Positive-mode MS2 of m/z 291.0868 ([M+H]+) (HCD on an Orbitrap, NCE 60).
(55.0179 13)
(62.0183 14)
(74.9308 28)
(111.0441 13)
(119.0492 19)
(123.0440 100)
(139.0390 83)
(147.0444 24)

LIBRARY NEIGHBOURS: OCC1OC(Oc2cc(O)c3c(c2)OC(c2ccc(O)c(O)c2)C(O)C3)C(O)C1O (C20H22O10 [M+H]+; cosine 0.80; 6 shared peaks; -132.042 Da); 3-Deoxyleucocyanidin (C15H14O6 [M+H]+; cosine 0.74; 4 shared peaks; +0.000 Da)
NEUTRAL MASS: 290.0790
FORMULA: C15H14O6
NP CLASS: Shikimates and Phenylpropanoids / Flavonoids / Flavan-3-ols
SMILES: Oc1cc(O)c2c(c1)OC(c1ccc(O)c(O)c1)C(O)C2
REPORTED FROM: Camellia sinensis, Vitis vinifera and 508 more
